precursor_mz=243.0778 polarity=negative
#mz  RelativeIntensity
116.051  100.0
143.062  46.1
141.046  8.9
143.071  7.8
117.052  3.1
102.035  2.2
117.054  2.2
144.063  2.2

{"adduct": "[M-H]-", "candidate_formulas": "C13H12N2O3 (+1.2 ppm), C11H14F2N2S (+2.1 ppm), C7H18Cl2N4O (-2.8 ppm), C8H13ClN6O (+4.7 ppm), C12H17ClO3 (-6.3 ppm); 21 CHNOPSFCl formulas within 10 ppm", "formula": "C13H12N2O3", "rdbe": "9", "smiles": "C(CC(=O)O)C(=O)Nc1cnc2ccccc2c1", "instrument": "Bruker timsTOF Pro 2", "collision_energy": "60 eV", "ccs": "155.7"}
